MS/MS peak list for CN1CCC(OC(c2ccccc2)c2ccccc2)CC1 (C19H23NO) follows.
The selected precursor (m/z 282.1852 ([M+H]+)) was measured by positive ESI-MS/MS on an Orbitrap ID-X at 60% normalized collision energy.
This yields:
mz=167.086 int=1000; mz=116.107 int=516; mz=165.070 int=357; mz=152.062 int=354; mz=166.078 int=129; mz=44.049 int=128; mz=114.091 int=107
